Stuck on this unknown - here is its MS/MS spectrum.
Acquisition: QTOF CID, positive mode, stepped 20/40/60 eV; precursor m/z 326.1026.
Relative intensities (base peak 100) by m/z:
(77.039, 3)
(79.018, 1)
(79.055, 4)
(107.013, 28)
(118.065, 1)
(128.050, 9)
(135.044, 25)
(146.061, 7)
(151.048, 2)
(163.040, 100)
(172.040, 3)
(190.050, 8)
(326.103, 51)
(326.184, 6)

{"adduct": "[M+H]+", "formula": "C18H15NO5", "smiles": "O=C(O)c1ccc2c(c1)CCN2C(=O)c1ccc2c(c1)OCCO2", "name": "1-(2,3-dihydro-1,4-benzodioxine-6-carbonyl)-2,3-dihydro-1H-indole-5-carboxylic acid"}
